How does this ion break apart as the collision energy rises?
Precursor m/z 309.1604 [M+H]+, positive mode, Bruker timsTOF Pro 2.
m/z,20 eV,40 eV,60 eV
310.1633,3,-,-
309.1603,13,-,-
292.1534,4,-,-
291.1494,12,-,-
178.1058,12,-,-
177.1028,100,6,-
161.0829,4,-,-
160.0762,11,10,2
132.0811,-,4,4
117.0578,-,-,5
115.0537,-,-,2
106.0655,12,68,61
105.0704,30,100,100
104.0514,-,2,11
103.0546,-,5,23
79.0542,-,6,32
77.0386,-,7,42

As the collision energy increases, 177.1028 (C10H13N2O+) gives way to 105.0704 (C8H9+) as the dominant ion.
Formula	C19H20N2O2
Smiles	CC(C(=O)NC1CCN(c2ccccc2)C1=O)c1ccccc1
Name	N-(2-oxo-1-phenylpyrrolidin-3-yl)-2-phenylpropanamide
